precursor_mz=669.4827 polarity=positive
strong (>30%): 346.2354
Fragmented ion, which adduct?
[2M+Na]+
Identify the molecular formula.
C19H33NO3
RDB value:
4
Instrument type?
Bruker timsTOF Pro 2
Collision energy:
40 eV
CCS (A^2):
268.8
